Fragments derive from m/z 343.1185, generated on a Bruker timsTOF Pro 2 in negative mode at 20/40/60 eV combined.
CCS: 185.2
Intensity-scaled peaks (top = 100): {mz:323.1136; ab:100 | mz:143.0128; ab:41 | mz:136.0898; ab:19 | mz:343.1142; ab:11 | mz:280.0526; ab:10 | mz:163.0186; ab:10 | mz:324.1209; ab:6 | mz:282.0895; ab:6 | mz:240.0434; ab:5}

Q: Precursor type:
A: [M-H]-
Q: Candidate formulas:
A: C15H16F4N4O (-0.7 ppm), C8H13F5N10 (+3.8 ppm), C12H25FN2O4S2 (+5.2 ppm); 77 CHNOPSFCl formulas within 10 ppm
Q: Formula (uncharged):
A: C15H16F4N4O
Q: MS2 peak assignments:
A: 324.1209 C15H15F3N4O-; 323.1136 C15H14F3N4O-
Q: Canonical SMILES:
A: C(=O)(NC(c1nnc(C)[nH]1)C(C)C)c1cccc(C(F)(F)F)c1F
